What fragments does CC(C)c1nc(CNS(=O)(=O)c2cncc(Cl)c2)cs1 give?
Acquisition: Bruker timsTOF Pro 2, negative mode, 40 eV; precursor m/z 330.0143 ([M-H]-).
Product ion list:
major, 30-100% at m/z 190.9685 [C5H4ClN2O2S-]; 111.9954 [C5H3ClN-]; 175.9580 [C5H3ClNO2S-]; 126.0379 [C6H8NS-]; 127.0064.
moderate, 5-30% at m/z 155.0645 [C7H11N2S-]; 86.0074 [C3H4NS-]; 330.0136 [C12H13ClN3O2S2-].
CCS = 176.5
